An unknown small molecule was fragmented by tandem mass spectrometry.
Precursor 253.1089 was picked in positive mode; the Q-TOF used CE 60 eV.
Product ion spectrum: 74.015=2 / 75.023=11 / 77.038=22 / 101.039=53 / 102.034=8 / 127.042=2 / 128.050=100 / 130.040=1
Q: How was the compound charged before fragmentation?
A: [M+H]+
Q: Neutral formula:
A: C14H12N4O
Q: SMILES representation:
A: Cc1c[nH]nc1NC(=O)c1ccc2ccccc2n1
Q: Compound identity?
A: N-(4-methyl-1H-pyrazol-3-yl)quinoline-2-carboxamide
